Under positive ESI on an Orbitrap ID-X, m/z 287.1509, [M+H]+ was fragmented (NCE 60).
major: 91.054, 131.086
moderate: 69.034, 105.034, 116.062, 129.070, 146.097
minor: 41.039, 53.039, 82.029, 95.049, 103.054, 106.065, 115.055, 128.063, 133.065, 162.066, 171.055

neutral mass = 286.1430
fragments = 131.086 C10H11+, 129.070 C10H9+, 91.054 C7H7+
diagnostic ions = 91.054 = benzyl/tropylium
formula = C15H18N4O2
rdbe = 9
groups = urea; benzene ring; pyrrolidine
smiles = Cc1nc(CNC(=O)N2CCCC2c2ccccc2)no1
